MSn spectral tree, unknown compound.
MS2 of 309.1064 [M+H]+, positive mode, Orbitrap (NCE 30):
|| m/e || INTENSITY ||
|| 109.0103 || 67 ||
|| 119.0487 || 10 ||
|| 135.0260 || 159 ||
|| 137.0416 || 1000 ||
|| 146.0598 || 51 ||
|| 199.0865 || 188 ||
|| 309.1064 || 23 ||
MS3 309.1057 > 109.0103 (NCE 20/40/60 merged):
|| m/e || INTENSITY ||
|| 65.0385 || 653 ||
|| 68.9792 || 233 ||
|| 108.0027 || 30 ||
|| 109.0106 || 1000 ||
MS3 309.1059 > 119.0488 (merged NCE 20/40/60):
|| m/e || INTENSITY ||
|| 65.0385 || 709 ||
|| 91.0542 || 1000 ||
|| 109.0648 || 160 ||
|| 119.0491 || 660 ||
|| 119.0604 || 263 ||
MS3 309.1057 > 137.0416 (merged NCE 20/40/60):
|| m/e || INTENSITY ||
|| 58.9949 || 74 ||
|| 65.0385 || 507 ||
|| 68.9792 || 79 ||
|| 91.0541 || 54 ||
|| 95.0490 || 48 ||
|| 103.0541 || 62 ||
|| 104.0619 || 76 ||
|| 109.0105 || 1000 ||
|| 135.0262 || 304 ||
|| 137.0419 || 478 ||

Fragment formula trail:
C18H17N2OS+ -(C12H12N2O)-> C6H5S+
C18H17N2OS+ -(C10H8N2O)-> C8H9S+
formula	C18H16N2OS
smiles	O=C(NCCSc1ccccc1)c1ccc2ccccc2n1
